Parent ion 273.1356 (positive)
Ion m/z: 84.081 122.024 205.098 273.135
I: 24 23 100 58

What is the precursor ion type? [M+H]+. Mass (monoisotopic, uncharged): 272.1273. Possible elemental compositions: C9H19F3N4S (+0.3 ppm), C14H16N4O2 (+3.7 ppm), C6H21ClN8S (-5.6 ppm), C11H20ClF3N2 (+5.9 ppm), C11H22F2O3S (+9.4 ppm); 20 CHNOPSFCl formulas within 10 ppm. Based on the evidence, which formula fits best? C14H16N4O2. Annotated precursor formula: C14H17N4O2+. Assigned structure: O=C(c1ccc(O)nc1)N1CCCC(n2ccnc2)C1. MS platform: Bruker timsTOF Pro 2. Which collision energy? 20 eV.
